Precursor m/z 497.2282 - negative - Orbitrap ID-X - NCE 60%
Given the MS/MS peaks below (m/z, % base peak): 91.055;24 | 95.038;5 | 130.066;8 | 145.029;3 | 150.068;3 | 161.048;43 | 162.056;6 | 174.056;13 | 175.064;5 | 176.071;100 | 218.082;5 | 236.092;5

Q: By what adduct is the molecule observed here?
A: [M-H]-
Q: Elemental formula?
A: C27H34N2O7
Q: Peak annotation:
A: 218.082 C12H12NO3-; 176.071 C10H10NO2-; 175.064 C10H9NO2-; 174.056 C10H8NO2-; 162.056 C9H8NO2-; 161.048 C9H7NO2-; 130.066 C9H8N-; 91.055 C7H7-
Q: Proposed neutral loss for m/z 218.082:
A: C15H21NO4
Q: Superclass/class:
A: Organic acids and derivatives > Carboxylic acids and derivatives > Amino acids, peptides, and analogues
Q: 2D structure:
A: CCOC(=O)C(CCc1ccccc1)NC(C)C(=O)N1Cc2cc(OC)c(OC)cc2CC1C(=O)O
Q: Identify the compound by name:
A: Moexipril
